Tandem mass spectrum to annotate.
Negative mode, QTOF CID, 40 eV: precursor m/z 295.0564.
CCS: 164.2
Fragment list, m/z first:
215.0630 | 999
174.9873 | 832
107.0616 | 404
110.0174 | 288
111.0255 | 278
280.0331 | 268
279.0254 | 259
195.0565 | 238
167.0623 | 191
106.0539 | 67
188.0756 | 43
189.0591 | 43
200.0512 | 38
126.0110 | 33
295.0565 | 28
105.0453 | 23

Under [M-H]-, neutral M equals 295.0564 + 1.0073 = 296.0637 Da.
Note: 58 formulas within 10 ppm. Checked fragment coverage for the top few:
C10H14F2N2O4S -1.9 ppm, 100%
C13H13FN2O3S +2.0 ppm, 100%
C8H14ClFN6OS +4.9 ppm, 100%
Both C13H13FN2O3S and C10H14F2N2O4S account for the product ions equally. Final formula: C13H13FN2O3S (+2.0 ppm, RDBE 8).
Key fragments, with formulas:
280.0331 C12H9FN2O3S-, loss of a methyl radical (CH3)
174.9873 C6H4FO3S-, loss of C7H8N2
111.0255 C6H4FO-, loss of C7H8N2O2S
110.0174 C6H3FO-, loss of C7H9N2O2S
107.0616 C6H7N2-, loss of C7H5FO3S
For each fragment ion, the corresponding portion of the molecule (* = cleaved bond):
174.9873 *Oc1cc(S(*)(=O)=O)ccc1F
111.0255 *Oc1cc(*)ccc1F
110.0174 *Oc1cc(*)ccc1F
107.0616 *Nc1ccc(C)nc1
Annotation: COc1cc(S(=O)(=O)Nc2ccc(C)nc2)ccc1F, C13H13FN2O3S
